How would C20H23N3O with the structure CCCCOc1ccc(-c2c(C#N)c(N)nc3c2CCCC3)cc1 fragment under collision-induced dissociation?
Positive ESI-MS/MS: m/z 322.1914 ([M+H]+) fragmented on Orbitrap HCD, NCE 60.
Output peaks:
91.0538 (5, C7H7+), 197.0707 (2), 209.0946 (4, C13H11N3+), 210.1025 (4, C13H12N3+), 221.0709 (7, C14H9N2O+), 222.0914 (4, C15H12NO+), 224.0819 (2, C13H10N3O+), 225.0896 (3, C13H11N3O+), 236.1182 (4, C15H14N3+), 237.1260 (4), 238.0974 (24, C14H12N3O+), 238.1334 (5, C15H16N3+), 249.1020 (2, C16H13N2O+), 265.1210 (8, C16H15N3O+), 266.1288 (100, C16H16N3O+), 322.1915 (7, C20H24N3O+)
